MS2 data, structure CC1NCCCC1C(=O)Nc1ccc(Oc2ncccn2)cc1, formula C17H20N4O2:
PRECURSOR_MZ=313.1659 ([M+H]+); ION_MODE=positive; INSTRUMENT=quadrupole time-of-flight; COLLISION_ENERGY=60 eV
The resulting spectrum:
strong (>30%): 98.097 [C6H12N+] 186.067 [C10H8N3O+]
medium (5-30%): 92.050 [C6H6N+] 131.061 141.045 [C9H5N2+] 145.077 [C9H9N2+] 157.065 [C11H9O+] 158.072 [C9H8N3+]
CCS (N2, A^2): 182.5
